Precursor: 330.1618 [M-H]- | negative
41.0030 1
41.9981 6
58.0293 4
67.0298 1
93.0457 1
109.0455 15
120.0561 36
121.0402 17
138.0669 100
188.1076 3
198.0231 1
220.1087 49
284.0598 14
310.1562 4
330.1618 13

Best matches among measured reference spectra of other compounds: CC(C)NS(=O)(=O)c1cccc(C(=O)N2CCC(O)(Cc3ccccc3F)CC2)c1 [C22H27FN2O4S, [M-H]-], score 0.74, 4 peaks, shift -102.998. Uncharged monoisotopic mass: 331.1696. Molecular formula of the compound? C18H22FN3O2. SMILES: O=C(CCc1cnc[nH]1)N1CCC(O)(Cc2ccccc2F)CC1. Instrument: Orbitrap ID-X. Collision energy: merged NCE 15/20/60.
